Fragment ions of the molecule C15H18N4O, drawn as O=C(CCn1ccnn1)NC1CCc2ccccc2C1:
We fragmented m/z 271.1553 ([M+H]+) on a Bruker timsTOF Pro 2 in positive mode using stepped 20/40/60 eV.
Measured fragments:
72.046|0.05 91.055|0.41 115.055|0.06 116.063|0.10 128.062|0.02 129.071|0.09 131.086|1.00 202.123|0.81 271.156|0.21
